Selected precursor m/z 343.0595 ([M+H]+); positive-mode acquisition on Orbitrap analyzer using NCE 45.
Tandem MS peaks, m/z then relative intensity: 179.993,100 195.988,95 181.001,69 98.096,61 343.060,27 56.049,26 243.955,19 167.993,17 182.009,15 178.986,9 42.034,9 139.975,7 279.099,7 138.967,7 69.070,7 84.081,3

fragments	195.988 C8H6NOS2+, 181.001 C8H7NS2+, 179.993 C8H6NS2+
diagnostic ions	84.081 = tetrahydropyridinium (piperidine type)
formula	C14H18N2O2S3
rdbe	7
groups	sulfonamide; piperidine; thiophene; thiazole
smiles	Cc1nc(-c2ccc(S(=O)(=O)N3CCC(C)CC3)s2)cs1
